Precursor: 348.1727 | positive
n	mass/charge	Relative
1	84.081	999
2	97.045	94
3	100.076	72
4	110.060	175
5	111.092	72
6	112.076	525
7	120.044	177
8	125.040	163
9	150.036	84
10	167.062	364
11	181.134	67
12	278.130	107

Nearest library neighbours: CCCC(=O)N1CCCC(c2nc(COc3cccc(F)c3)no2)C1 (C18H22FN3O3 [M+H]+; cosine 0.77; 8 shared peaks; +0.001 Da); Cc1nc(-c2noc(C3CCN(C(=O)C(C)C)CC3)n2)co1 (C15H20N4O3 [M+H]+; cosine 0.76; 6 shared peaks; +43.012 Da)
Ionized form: [M+H]+
Formula: C18H22FN3O3
Double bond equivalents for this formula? 9
Key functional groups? amide; benzene ring; piperidine; aryl fluoride
Structural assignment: CCCC(=O)N1CCCC(c2nc(COc3ccccc3F)no2)C1
Instrument: Bruker timsTOF Pro 2
Which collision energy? 40 eV
Collision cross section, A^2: 175.3
